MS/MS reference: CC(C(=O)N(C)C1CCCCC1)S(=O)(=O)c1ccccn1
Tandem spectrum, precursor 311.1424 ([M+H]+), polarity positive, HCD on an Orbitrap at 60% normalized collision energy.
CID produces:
[55.0540,18.5] [C4H7+] | [78.0335,15.4] [C5H4N+] | [96.0441,100.0] [C5H6NO+] | [106.0646,6.4] [C7H8N+] | [134.0598,8.0] | [144.0111,24.3] [C5H6NO2S+] | [170.0268,6.0] [C7H8NO2S+] | [198.0217,21.7] [C8H8NO3S+]
